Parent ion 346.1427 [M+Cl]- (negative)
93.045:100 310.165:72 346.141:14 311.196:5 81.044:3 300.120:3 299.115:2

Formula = C17H21N5O
Groups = tertiary amine, urea, pyridine, pyrrolidine
Smiles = CN1CCC(CNC(=O)Nc2ccncc2)C1c1cccnc1
Instrument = Bruker timsTOF Pro 2
Collision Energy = 20/40/60 eV combined
Ccs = 184.4
